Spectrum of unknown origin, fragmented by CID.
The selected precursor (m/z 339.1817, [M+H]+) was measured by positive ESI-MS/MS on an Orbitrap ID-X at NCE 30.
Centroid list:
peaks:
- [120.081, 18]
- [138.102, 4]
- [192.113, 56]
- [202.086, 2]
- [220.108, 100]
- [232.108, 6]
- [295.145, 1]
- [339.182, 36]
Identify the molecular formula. C19H22N4O2. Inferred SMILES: Cc1ccc(N2CC(C(=O)Nc3c4c(nn3C)CCC4)CC2=O)cc1.
